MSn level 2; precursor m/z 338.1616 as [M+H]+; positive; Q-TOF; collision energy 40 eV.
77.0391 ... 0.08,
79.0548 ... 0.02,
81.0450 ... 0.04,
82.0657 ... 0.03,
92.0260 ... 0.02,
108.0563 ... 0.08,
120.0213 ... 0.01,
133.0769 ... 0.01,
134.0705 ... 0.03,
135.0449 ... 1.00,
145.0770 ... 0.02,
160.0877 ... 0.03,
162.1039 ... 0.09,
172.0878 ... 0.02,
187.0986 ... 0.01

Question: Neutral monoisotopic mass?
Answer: 337.1539
Question: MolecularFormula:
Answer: C18H19N5O2
Question: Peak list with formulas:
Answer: 162.1039 C9H12N3+, 160.0877 C9H10N3+, 108.0563 C5H6N3+, 81.0450 C4H5N2+, 77.0391 C6H5+
Question: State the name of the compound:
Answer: 2-{4-[5-(2-methoxyphenyl)-1,2,4-oxadiazol-3-yl]piperidin-1-yl}pyrazine
Question: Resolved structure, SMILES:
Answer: COc1ccccc1-c1nc(C2CCN(c3cnccn3)CC2)no1
